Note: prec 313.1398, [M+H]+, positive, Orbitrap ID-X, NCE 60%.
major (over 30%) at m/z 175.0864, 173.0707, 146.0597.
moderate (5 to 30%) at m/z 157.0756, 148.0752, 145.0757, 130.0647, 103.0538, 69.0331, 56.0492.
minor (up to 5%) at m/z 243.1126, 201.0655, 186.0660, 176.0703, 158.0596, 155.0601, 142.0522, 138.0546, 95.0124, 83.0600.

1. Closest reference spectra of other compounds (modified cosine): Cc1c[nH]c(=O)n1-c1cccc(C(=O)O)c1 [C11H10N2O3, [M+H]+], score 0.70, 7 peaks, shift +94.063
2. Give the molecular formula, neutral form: C15H16N6O2
3. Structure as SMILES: Cc1cc(=O)[nH]c2cc(NC(=O)CCCn3cnnn3)ccc12
